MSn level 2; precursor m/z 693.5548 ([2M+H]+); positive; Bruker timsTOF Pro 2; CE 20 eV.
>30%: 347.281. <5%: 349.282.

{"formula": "C20H34N4O", "fragments": "347.281 C20H35N4O+"}
